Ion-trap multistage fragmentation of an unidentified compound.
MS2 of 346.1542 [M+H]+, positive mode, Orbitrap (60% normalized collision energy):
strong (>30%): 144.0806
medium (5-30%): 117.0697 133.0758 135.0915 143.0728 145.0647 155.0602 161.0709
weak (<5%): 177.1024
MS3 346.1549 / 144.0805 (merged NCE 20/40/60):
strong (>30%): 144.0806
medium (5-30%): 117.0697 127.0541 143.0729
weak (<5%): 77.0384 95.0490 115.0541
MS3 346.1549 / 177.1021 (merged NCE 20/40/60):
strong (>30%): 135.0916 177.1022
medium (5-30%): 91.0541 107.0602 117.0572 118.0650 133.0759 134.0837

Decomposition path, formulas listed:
C21H20N3O2+, minus C11H10N2O2 gives C10H10N+
C21H20N3O2+, minus C11H7NO gives C10H13N2O+
Formula	C21H19N3O2
Smiles	CC(=O)N1CCc2cc(NC(=O)Nc3cccc4ccccc34)ccc21
Name	1-(1-acetyl-2,3-dihydroindol-5-yl)-3-naphthalen-1-ylurea
